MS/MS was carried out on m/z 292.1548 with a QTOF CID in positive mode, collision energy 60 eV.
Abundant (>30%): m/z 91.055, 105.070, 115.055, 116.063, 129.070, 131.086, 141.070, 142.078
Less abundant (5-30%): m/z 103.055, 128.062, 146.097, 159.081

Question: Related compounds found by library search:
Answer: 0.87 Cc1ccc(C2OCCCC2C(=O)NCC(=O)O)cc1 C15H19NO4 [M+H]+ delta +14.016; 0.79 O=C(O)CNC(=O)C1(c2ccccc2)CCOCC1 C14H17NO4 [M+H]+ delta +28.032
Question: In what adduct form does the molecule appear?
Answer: [M+H]+
Question: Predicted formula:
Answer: C16H21NO4
Question: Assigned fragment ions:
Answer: 142.078 C11H10+; 141.070 C11H9+; 131.086 C10H11+; 129.070 C10H9+; 116.063 C9H8+; 115.055 C9H7+; 105.070 C8H9+; 91.055 C7H7+
Question: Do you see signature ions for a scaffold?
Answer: 91.055 = benzyl/tropylium
Question: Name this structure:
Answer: 2-{N-methyl-1-[2-(4-methylphenyl)oxan-3-yl]formamido}acetic acid
Question: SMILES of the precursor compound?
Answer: Cc1ccc(C2OCCCC2C(=O)N(C)CC(=O)O)cc1
